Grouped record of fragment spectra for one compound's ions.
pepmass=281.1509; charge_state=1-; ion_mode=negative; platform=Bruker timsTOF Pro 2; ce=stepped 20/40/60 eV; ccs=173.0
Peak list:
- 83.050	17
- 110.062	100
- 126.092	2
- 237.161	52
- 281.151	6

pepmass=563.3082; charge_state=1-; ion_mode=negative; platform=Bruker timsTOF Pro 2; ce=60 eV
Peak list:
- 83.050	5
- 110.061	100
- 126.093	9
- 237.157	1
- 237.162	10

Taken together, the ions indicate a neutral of 282.1582 from 281.1509 as [M-H]-; 282.1577 from 563.3082 as [2M-H]-.
Give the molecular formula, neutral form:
C14H22N2O4
Write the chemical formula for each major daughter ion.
from the [2M-H]- precursor, 237.162 C13H21N2O2-, 126.093 C7H12NO-, 110.061 C6H8NO-, 83.050 C5H7O-
Structure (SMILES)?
CC(C)(C)C(=O)N1CCN(C(=O)C2(C(=O)O)CC2)CC1
